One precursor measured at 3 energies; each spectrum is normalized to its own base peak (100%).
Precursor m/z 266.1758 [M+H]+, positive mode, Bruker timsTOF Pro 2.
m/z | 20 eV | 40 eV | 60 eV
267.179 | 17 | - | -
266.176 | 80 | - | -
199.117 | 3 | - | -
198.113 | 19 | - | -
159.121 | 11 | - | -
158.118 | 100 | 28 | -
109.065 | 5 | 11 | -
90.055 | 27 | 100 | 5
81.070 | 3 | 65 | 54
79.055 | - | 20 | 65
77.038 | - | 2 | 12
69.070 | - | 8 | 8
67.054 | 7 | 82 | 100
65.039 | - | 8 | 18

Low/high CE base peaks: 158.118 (C8H16NO2+) / 67.054 (C5H7+).
1. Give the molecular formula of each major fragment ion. 198.113 C10H16NO3+; 158.118 C8H16NO2+; 109.065 C7H9O+; 90.055 C3H8NO2+; 81.070 C6H9+; 79.055 C6H7+; 77.038 C6H5+; 67.054 C5H7+
2. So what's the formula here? C15H23NO3
3. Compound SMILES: COC(=O)CN(C(=O)CC1C=CCC1)C1CCCC1
